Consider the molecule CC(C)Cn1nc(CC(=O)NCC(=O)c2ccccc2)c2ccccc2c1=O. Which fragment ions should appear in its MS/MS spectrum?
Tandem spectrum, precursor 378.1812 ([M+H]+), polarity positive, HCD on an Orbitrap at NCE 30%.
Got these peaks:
5 to 30%: m/z 70.0650, 118.0651, 146.0601, 187.0504, 198.0916
over 30%: m/z 136.0758, 215.1181, 243.1130
